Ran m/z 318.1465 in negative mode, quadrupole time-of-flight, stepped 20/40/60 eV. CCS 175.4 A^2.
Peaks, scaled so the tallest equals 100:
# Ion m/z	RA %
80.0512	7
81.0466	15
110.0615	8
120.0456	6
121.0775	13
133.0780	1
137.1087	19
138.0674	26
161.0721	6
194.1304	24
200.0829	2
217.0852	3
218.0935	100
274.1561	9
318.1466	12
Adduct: [M-H]-
Neutral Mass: 319.1532
Precursor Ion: C16H20N3O4-
Fragments: 218.0935 C11H12N3O2-, 194.1304 C10H16N3O-, 138.0674 C6H8N3O-, 137.1087 C8H13N2-, 81.0466 C4H5N2-
Formula: C16H21N3O4
Groups: carboxylic acid; amide; furan; pyrazole
Smiles: Cc1cc(C(=O)N(C)Cc2ccc(C(=O)O)o2)nn1C(C)(C)C
